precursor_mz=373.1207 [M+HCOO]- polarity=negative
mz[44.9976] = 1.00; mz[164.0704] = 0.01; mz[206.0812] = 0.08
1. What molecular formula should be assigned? C18H17FN2O3
2. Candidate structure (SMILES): Cc1ccc(CNC(=O)CCc2conc2-c2ccc(F)cc2)o1
3. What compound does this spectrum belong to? 3-[3-(4-FLUOROPHENYL)-1,2-OXAZOL-4-YL]-N-[(5-METHYLFURAN-2-YL)METHYL]PROPANAMIDE
4. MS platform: Orbitrap ID-X
5. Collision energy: NCE 20
